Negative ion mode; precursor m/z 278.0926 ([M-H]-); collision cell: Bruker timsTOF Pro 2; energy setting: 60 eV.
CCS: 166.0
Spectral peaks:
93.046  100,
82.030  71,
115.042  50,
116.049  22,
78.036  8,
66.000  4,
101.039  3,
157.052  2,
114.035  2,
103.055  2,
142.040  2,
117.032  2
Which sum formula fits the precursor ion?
C16H12N3O2-
Fragment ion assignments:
115.042 C8H5N-; 93.046 C5H5N2-; 82.030 C4H4NO-
Proposed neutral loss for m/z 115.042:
C8H7N2O2
Q: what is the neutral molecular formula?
C16H13N3O2
Groups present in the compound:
amide, benzene ring, pyridine
Output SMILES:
Cc1onc(-c2ccccc2)c1C(=O)Nc1ccncc1
What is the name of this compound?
5-methyl-3-phenyl-N-(pyridin-4-yl)-1,2-oxazole-4-carboxamide
